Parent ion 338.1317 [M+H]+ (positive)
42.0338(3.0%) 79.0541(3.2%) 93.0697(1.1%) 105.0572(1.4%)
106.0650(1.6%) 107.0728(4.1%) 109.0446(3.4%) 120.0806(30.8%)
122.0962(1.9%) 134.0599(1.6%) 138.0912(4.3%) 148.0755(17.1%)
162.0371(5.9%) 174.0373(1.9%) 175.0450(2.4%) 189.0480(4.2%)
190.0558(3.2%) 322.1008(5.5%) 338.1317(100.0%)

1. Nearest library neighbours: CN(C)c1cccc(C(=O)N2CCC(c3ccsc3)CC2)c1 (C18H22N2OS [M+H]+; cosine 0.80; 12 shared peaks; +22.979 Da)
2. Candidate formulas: C18H21ClFNO2 (-0.2 ppm), C8H19ClF3N7O2 (+1.0 ppm), C19H19N3OS (-1.4 ppm), C16H20FN3O2S (-4.8 ppm); 29 CHNOPSFCl formulas within 5 ppm
3. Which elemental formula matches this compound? C19H19N3OS
4. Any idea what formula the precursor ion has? C19H20N3OS+
5. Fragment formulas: 162.0371 C9H8NS+; 148.0755 C9H10NO+; 120.0806 C8H10N+
6. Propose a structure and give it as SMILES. C(NC(=O)c1cccc(N(C)C)c1)c1ccnc(-c2ccsc2)c1
7. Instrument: Orbitrap ID-X
8. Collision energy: stepped or merged NCE 20/60
